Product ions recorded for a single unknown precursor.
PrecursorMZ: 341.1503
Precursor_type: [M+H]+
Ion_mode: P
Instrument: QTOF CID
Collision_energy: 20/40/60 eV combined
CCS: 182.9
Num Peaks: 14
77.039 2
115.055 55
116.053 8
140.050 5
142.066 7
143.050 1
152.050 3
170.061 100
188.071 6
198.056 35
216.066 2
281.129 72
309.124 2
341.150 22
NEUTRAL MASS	340.1423
PRECURSOR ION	C19H21N2O4+
FRAGMENTS	281.129 C17H17N2O2+, 198.056 C12H8NO2+, 188.071 C11H10NO2+, 170.061 C11H8NO+, 152.050 C11H6N+, 142.066 C10H8N+, 140.050 C10H6N+
FORMULA	C19H20N2O4
GROUPS	ester; amide; methoxy; benzene ring; pyridine; pyrrolidine
NAME	methyl (2S)-2-methyl-1-(5-phenoxypyridine-2-carbonyl)pyrrolidine-2-carboxylate
SMILES	COC(=O)C1(C)CCCN1C(=O)c1ccc(Oc2ccccc2)cn1
